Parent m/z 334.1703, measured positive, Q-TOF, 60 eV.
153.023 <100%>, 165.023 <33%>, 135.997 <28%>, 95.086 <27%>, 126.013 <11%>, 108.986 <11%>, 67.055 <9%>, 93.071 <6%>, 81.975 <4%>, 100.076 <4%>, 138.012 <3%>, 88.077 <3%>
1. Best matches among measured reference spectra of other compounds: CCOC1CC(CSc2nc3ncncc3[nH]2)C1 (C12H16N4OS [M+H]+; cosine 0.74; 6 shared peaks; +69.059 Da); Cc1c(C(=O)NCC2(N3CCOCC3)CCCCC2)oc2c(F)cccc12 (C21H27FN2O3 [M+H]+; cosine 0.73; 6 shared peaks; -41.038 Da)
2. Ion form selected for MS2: [M+H]+
3. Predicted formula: C16H23N5OS
4. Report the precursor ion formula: C16H24N5OS+
5. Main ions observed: 165.023 C6H5N4S+, 153.023 C5H5N4S+, 135.997 C5H2N3S+
6. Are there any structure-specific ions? 100.076 = methylene-morpholinium
7. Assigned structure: c1nc(NCC2CCCCC2N2CCOCC2)c2ncsc2n1
